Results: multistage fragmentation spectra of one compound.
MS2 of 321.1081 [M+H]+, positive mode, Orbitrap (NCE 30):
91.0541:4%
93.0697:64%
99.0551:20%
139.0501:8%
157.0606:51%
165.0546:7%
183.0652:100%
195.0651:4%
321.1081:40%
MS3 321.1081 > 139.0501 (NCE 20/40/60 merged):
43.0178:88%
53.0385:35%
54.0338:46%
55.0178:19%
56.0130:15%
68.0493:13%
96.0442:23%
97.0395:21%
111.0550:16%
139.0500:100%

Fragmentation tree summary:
C15H17N2O6+ -(C9H10O4)-> C6H7N2O2+
Formula: C15H16N2O6
Smiles: Cc1cc(NC(=O)COC(=O)C2C3CC4OC(=O)C2C4C3)no1
